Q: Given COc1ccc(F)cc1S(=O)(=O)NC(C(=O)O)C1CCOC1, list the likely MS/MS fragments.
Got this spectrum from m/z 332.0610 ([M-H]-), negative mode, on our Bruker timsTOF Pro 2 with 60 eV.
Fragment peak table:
- above 30% of base peak: 95.031
- 5-30%: 77.966,125.028
- below 5%: 75.024,111.026,123.025,204.012
CCS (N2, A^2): 168.0
